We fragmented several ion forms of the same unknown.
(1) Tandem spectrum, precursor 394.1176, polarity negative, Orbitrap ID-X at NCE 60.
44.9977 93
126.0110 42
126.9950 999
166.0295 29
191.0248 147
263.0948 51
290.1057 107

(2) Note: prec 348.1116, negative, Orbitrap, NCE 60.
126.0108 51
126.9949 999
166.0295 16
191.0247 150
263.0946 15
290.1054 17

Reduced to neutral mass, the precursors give 349.1194 from 394.1176 as [M+HCOO]-, 349.1189 from 348.1116 as [M-H]-.
- Proposed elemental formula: C17H20ClN3O3
- Formula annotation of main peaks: from the [M+HCOO]- precursor, 290.1057 C15H17ClN3O-; 126.9950 C6H4ClO-
- Molecular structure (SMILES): O=C(COc1ccc(Cl)cc1)Nc1cnn(CC2CCOCC2)c1
